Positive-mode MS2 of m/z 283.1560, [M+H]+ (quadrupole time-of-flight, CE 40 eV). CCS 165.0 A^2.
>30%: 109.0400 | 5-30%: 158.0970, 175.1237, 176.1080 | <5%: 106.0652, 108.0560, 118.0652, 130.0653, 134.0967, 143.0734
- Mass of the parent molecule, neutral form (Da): 282.1481
- Composition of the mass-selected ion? C16H19N4O+
- Which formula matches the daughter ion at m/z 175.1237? C11H15N2+
- Based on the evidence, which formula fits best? C16H18N4O
- Index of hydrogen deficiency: 10
- Functional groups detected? benzene ring, pyrazole
- Report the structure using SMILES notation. Cc1cc(-c2nc(C(C)(C)Cc3ccccc3)no2)n[nH]1
